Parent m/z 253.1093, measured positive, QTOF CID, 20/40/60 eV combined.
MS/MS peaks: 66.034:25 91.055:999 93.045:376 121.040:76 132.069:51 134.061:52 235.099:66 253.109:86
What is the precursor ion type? [M+H]+. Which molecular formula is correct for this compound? C14H12N4O. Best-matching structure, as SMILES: c1(-c2cnc(C)cn2)nc(Cc2ccccc2)no1.
